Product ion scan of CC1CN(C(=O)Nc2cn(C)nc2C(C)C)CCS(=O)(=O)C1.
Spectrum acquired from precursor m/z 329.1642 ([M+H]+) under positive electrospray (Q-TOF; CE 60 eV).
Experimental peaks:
#MZ | rel_int
69.046 | 54
81.001 | 33
81.045 | 116
82.053 | 74
96.056 | 111
97.040 | 61
107.024 | 34
124.051 | 1000
136.051 | 26
150.067 | 52
151.075 | 26
166.098 | 125
Collision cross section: 179.9
